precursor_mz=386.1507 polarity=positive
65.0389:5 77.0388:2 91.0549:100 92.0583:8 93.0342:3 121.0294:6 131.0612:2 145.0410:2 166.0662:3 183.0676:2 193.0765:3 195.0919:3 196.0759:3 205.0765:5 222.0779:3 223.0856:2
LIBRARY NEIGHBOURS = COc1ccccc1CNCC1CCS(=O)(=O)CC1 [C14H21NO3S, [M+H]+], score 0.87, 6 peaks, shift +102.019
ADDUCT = [M+H]+
CANDIDATE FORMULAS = C23H19N3O3 (+2.0 ppm), C19H23F3NO2P (+4.1 ppm), C15H24ClN7OS (-4.5 ppm), C15H26F3N3OS2 (-9.1 ppm); 106 CHNOPSFCl formulas within 10 ppm
FORMULA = C23H19N3O3
SMILES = N#Cc1ccccc1NC(=O)COc1cccc(C(=O)NCc2ccccc2)c1
INSTRUMENT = Bruker timsTOF Pro 2
COLLISION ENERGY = 60 eV
CCS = 196.4
